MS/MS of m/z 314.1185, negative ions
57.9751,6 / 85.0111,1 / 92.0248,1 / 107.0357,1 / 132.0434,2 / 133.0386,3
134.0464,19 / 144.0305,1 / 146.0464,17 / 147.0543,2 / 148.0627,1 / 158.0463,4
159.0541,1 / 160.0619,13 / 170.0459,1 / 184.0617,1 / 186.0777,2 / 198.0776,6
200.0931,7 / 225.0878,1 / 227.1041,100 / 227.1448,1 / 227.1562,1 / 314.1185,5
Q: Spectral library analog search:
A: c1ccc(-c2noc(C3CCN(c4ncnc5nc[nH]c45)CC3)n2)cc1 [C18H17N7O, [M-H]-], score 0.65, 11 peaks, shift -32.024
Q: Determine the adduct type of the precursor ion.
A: [M-H]-
Q: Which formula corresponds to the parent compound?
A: C14H17N7S
Q: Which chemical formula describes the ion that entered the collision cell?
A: C14H16N7S-
Q: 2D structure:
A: CCc1nnc(C2CCN(c3ncnc4nc[nH]c34)CC2)s1
Q: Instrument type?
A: Orbitrap ID-X
Q: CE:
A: NCE 60%
